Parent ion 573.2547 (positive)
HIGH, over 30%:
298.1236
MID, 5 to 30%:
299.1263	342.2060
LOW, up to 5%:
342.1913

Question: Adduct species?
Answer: [2M+Na]+
Question: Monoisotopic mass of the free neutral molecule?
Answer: 275.1333
Question: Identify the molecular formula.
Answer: C13H19F2NO3
Question: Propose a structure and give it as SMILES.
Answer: O=C(NC1CCCC1C(=O)O)C1CCC(F)(F)CC1
Question: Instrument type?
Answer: Bruker timsTOF Pro 2
Question: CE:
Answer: stepped 20/40/60 eV
Question: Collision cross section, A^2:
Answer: 232.1
